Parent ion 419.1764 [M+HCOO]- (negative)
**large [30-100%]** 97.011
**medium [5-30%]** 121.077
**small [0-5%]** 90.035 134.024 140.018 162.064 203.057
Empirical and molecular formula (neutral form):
C19H26N4O2S
Fragment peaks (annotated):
121.077 C7H9N2-; 97.011 C5H5S-
Please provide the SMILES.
Cc1cc(C(=O)NCC2CC(=O)N(C(C)(C)C)C2c2cnn(C)c2)cs1
Instrument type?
Bruker timsTOF Pro 2
Which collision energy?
60 eV
CCS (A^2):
213.0
